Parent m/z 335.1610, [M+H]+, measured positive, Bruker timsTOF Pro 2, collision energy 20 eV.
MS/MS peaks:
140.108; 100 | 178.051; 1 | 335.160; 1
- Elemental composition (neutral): C17H22N2O5
- Major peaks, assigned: 140.108 C8H14NO+
- Which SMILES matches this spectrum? COC(=O)Nc1cccc(C(=O)OCCN2CCCCCC2=O)c1
- Substance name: 2-(2-oxoazepan-1-yl)ethyl 3-[(methoxycarbonyl)amino]benzoate
